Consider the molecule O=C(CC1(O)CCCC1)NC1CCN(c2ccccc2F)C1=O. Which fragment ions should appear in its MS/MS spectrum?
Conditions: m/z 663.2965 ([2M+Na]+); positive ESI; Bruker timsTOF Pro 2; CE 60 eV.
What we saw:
217.075 -- 90 "C10H11FN2NaO+", 259.086 -- 122 "C12H13FN2NaO2+", 343.143 -- 1000 "C17H21FN2NaO3+"
